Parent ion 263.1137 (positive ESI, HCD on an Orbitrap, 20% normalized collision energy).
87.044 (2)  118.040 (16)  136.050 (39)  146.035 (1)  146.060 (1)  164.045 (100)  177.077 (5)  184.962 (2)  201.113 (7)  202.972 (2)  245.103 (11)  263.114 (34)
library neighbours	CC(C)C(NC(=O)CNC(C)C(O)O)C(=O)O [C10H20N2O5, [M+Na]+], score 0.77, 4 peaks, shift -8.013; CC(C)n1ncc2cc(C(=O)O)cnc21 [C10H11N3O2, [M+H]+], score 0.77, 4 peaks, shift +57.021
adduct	[M+H]+
formula	C12H14N4O3
smiles	CN(CCCC(=O)O)C(=O)c1ncnc2[nH]ccc12
